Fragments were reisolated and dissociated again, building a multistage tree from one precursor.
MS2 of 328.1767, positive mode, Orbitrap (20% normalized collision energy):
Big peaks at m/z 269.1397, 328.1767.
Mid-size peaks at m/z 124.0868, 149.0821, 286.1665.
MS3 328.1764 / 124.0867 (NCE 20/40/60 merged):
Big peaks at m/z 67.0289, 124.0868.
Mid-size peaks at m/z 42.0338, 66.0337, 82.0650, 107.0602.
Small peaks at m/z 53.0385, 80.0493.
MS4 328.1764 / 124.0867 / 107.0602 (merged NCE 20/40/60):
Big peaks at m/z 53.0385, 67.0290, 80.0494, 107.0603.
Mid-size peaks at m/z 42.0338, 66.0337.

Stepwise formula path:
C17H22N5O2+, minus C11H12N2O2 gives C6H10N3+, minus H3N gives C6H7N2+
Which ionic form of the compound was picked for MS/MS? [M+H]+. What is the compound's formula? C17H21N5O2. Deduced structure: N(C(=NC(C)=O)Nc1ccc(OCC)cc1)c1nc(C)cc(C)n1.
